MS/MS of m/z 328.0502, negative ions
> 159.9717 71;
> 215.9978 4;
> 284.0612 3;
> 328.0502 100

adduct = [M-H]-
candidate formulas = C15H4FN9 (+0.3 ppm), C13H13ClFN3O4 (-1.2 ppm), C15H17Cl2NO3 (-3.3 ppm); 39 CHNOPSFCl formulas within 5 ppm
formula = C15H17Cl2NO3
fragments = 215.9978 C9H8Cl2NO-
smiles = N(C(=O)C(C)CC1CC(C)OC1=O)c1cc(Cl)ccc1Cl
instrument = Orbitrap ID-X
collision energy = 20% (normalized)
